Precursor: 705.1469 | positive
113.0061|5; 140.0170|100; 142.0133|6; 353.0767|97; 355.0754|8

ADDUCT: [2M+H]+
NEUTRAL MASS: 352.0693
FORMULA: C16H14F2N2O3S
SMILES: NC(=O)c1csc(CN2CC3Oc4c(F)ccc(F)c4OC3C2)c1
INSTRUMENT: Bruker timsTOF Pro 2
COLLISION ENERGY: stepped 20/40/60 eV
CCS: 236.0
